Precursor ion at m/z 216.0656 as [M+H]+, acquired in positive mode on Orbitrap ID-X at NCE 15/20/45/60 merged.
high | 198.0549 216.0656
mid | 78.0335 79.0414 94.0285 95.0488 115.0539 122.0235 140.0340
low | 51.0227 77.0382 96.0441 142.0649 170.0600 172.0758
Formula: C12H9NO3
Name: 3-phenoxypyridine-4-carboxylic acid
Smiles: O=C(O)c1ccncc1Oc1ccccc1
